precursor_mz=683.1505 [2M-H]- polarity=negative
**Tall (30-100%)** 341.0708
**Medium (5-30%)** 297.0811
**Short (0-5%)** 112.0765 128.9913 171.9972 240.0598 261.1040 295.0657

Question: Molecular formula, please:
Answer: C15H16ClFN2O4
Question: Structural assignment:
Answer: CNC(=O)C1CCC(C(=O)O)N(C(=O)c2ccc(F)c(Cl)c2)C1
Question: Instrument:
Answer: Bruker timsTOF Pro 2
Question: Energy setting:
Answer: stepped 20/40/60 eV
Question: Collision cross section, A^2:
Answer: 252.2
